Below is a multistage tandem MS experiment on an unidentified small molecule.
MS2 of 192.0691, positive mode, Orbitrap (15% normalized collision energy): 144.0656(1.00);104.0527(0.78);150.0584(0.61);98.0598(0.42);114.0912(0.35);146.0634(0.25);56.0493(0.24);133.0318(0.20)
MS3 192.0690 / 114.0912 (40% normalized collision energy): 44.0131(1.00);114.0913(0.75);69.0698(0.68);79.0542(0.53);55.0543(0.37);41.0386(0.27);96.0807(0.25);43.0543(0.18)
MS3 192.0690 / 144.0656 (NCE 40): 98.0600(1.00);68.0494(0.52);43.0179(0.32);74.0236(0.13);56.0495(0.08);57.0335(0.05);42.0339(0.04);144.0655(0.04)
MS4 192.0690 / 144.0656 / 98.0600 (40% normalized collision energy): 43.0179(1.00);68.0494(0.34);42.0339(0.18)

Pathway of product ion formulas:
C7H14NO3S+, minus CH4S gives C6H10NO3+, minus CH2O2 gives C5H8NO+
{"adduct": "[M+H]+", "formula": "C7H13NO3S", "smiles": "CSCCC(NC(C)=O)C(=O)O", "name": "N-Acetyl-L-methionine"}
